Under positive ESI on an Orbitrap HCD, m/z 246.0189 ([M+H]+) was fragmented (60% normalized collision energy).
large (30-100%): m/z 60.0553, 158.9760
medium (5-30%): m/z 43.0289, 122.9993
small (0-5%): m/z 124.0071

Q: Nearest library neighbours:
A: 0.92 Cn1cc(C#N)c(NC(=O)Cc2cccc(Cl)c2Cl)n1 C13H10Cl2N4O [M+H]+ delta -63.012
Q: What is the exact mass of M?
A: 245.0123
Q: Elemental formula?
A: C9H9Cl2N3O
Q: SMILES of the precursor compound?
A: NC(N)=NC(=O)Cc1c(Cl)cccc1Cl
Q: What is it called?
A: guanfacine
